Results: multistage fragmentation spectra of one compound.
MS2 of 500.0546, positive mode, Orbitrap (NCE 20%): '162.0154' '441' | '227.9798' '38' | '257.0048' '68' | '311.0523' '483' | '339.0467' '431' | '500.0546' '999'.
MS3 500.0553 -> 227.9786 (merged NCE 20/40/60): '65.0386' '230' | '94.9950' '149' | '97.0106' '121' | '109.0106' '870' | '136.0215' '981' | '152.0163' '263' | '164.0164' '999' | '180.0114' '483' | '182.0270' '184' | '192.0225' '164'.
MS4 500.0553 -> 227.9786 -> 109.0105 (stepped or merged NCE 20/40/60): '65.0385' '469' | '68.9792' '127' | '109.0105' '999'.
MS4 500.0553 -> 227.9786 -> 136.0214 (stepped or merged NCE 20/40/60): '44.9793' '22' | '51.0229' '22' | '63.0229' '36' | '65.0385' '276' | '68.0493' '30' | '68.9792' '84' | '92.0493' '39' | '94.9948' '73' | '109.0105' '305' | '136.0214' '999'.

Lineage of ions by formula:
C18H22N5O4S4+ -(C10H16N4OS2)-> C8H6NO3S2+ -(CO3S)-> C7H6NS+
- What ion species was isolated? [M+H]+
- Elemental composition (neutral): C18H21N5O4S4
- Which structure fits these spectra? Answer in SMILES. CCSc1nnc(NC(=O)C2CCN(S(=O)(=O)c3ccc4c(c3)sc(=O)n4C)CC2)s1
